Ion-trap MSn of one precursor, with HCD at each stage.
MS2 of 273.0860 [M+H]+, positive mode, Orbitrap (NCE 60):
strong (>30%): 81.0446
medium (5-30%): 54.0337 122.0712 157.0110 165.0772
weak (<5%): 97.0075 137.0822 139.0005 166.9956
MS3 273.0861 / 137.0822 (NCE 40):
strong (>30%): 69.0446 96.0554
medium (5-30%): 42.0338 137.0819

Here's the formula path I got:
C9H14ClN6O2+, minus C3H5ClN2O2 gives C6H9N4+
Formula: C9H13ClN6O2
Smiles: Cc1ncc(CNC(=O)N(CCCl)N=O)c(N)n1
Name: Nimustine
